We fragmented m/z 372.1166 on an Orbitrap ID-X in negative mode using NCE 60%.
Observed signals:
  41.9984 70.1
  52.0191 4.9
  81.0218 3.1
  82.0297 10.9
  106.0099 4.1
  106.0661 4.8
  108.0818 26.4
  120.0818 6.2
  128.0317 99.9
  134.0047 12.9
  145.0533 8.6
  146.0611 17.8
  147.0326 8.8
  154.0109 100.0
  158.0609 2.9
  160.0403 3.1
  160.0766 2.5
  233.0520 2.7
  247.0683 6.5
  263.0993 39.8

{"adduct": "[M-H]-", "formula": "C19H17F2N3O3", "name": "GLP-26", "smiles": "O=C(Nc1ccc(F)c(F)c1)c1c(C)c(C(=O)C(=O)NCC#C)c(C)n1C"}
